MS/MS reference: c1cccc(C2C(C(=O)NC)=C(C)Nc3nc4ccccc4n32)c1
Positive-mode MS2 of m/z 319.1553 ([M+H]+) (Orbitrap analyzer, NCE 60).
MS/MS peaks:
Major (30-100%): [56.049 [C3H6N+], 158.071, 160.051]
Moderate (5-30%): [120.081, 132.056 [C7H6N3+], 134.071 [C7H8N3+], 145.065, 146.071 [C8H8N3+], 155.049 [C11H7O+], 155.061 [C10H7N2+], 260.119 [C17H14N3+], 273.090 [C17H11N3O+], 288.114 [C18H14N3O+]]
Minor (0-5%): [91.054 [C7H7+], 127.054 [C10H7+], 129.070 [C10H9+], 131.060 [C8H7N2+], 184.051]
